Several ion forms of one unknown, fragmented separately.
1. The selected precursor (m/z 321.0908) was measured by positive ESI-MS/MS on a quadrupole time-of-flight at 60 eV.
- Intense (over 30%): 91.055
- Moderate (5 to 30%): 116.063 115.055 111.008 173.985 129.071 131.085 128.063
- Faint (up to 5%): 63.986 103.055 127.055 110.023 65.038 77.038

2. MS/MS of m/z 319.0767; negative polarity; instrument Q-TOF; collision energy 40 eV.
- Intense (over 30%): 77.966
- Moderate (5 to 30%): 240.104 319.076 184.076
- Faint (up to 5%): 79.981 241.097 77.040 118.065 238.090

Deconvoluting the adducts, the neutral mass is 320.0835 from 321.0908 as [M+H]+, 320.0840 from 319.0767 as [M-H]-.
Formula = C15H16N2O4S
Fragments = from the [M+H]+ precursor, 173.985 C5H4NO4S+; 129.071 C10H9+; 116.063 C9H8+; 115.055 C9H7+; 91.055 C7H7+
Smiles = O=S(N)(=O)c1ccc(C(=O)N2CCCC2c2ccccc2)o1
Name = 5-(2-phenylpyrrolidine-1-carbonyl)furan-2-sulfonamide
